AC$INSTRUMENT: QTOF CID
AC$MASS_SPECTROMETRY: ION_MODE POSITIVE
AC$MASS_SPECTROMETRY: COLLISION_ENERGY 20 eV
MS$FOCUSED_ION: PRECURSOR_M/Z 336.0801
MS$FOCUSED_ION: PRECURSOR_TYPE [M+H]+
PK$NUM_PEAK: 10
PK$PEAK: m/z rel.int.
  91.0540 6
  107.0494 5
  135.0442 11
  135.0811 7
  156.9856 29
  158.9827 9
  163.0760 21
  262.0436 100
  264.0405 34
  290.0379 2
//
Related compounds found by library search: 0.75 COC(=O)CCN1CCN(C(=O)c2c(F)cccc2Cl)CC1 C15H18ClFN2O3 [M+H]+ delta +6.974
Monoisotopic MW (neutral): 335.0724
Which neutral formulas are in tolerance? C17H15ClFNO3 (+1.1 ppm), C12H15F2N3O4S (-6.9 ppm), C11H18N3O5PS (+7.0 ppm); 89 CHNOPSFCl formulas within 10 ppm
Which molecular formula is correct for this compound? C17H15ClFNO3
Q: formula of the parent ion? C17H16ClFNO3+
Functional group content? ester; amide; benzene ring; aryl fluoride; aryl chloride
Structure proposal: CCOC(=O)C(NC(=O)c1cc(Cl)ccc1F)c1ccccc1
